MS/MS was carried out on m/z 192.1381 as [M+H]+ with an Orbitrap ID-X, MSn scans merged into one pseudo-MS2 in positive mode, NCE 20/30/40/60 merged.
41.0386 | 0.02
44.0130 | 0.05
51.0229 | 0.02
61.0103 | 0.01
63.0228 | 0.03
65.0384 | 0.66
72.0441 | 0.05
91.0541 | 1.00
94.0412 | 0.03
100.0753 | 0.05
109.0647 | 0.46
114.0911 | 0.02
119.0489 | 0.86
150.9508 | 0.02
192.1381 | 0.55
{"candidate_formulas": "C12H17NO (-1.0 ppm)", "formula": "C12H17NO", "rdbe": "5", "class": "Toluenes", "groups": "amide; benzene ring", "smiles": "CCN(CC)C(=O)c1cccc(C)c1", "name": "Diethyltoluamide"}
